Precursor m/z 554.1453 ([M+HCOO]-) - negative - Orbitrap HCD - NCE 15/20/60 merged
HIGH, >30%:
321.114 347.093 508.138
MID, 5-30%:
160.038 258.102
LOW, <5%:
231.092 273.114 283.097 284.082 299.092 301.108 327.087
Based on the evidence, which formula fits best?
C26H19F4N5O2
Groups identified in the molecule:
lactam; urea; benzene ring; imidazole; trifluoromethyl; aryl fluoride
Proposed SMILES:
Cc1cnc(-c2ccc(-c3ccc(NC(=O)Nc4cccc(C(F)(F)F)c4)cc3F)c3c2C(=O)NC3)[nH]1
